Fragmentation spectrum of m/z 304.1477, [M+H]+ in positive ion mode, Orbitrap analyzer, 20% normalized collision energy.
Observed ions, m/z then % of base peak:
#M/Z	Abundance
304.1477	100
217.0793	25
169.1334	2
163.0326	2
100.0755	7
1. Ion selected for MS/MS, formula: C16H22N3OS+
2. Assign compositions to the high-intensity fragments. 217.0793 C12H13N2S+, 100.0755 C5H10NO+
3. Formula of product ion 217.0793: C12H13N2S+
4. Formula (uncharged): C16H21N3OS
5. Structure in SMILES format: OC1CCN(C2CCN(c3nc4ccccc4s3)CC2)C1
